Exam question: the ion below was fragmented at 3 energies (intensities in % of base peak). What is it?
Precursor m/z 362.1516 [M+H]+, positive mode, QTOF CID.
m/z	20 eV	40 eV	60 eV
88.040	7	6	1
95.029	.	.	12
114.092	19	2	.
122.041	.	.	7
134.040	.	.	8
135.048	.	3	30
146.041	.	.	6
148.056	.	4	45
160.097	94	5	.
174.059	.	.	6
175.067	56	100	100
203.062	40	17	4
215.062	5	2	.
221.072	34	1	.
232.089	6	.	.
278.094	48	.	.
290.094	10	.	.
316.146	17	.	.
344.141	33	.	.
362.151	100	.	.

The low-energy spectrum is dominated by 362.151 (C18H21FN3O4+), the high-energy spectrum by 175.067 (C10H8FN2+).
{"fragments": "344.141 C18H19FN3O3+; 316.146 C17H19FN3O2+; 290.094 C14H13FN3O3+; 278.094 C13H13FN3O3+; 203.062 C11H8FN2O+; 175.067 C10H8FN2+; 160.097 C7H14NO3+; 114.092 C6H12NO+", "formula": "C18H20FN3O4", "smiles": "O=C(O)CN(C(=O)Cc1ccn(-c2ccc(F)cc2)n1)C1CCOCC1"}
